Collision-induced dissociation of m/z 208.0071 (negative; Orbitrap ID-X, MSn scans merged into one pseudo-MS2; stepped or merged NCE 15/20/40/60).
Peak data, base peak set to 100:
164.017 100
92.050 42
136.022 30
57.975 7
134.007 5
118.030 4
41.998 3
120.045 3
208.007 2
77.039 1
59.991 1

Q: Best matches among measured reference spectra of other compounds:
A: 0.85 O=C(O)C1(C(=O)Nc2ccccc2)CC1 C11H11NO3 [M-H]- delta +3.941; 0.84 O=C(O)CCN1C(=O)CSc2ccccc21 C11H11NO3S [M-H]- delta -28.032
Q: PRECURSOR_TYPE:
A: [M-H]-
Q: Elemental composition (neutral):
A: C9H7NO3S
Q: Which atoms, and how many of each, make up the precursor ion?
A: C9H6NO3S-
Q: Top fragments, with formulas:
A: 164.017 C8H6NOS-; 136.022 C7H6NS-; 134.007 C7H4NS-
Q: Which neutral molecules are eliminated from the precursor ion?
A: CO2 (carbon dioxide) to 164.017
Q: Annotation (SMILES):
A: O=C(O)Cn1sc(=O)c2ccccc21
